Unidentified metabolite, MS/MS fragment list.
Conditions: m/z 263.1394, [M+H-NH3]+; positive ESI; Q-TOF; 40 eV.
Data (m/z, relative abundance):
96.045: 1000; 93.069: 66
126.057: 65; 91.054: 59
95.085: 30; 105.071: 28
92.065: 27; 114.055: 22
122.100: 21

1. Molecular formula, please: C14H21N3O3
2. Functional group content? amide, primary amine
3. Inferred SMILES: Cc1cc(COCC(=O)NC2CC(N)C23CCC3)no1
